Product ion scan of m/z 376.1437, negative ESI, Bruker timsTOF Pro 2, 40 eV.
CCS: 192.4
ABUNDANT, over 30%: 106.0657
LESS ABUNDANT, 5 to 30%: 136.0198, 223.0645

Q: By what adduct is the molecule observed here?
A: [M+HCOO]-
Q: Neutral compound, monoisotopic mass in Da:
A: 331.1451
Q: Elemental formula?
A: C18H22ClN3O
Q: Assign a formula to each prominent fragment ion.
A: 223.0645 C11H12ClN2O-, 106.0657 C7H8N-
Q: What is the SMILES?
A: Cc1ccc(CC(=O)NC(CN(C)C)c2ccc(Cl)cc2)cn1
